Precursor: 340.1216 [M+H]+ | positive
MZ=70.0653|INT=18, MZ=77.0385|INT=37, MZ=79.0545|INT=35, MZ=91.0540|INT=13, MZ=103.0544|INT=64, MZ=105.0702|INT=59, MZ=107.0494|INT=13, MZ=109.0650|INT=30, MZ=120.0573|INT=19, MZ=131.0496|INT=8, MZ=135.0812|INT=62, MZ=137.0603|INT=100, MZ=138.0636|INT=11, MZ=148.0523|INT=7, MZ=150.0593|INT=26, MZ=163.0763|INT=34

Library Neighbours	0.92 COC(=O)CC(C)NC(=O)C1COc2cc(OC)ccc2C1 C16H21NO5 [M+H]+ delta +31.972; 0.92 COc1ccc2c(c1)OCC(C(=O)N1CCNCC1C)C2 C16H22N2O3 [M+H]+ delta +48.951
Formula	C16H21NO5S
Fragments	163.0763 C10H11O2+; 137.0603 C8H9O2+; 135.0812 C9H11O+; 109.0650 C7H9O+; 105.0702 C8H9+; 103.0544 C8H7+; 79.0545 C6H7+; 77.0385 C6H5+
Diagnostic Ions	91.0540 = benzyl/tropylium, 77.0385 = phenyl, 70.0653 = pyrrolinium (proline/pyrrolidine immonium)
Smiles	COc1ccc2c(c1)OCC(C(=O)N1CCC(S(C)(=O)=O)C1)C2
Instrument	Bruker timsTOF Pro 2
Collision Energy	60 eV
Ccs	176.2
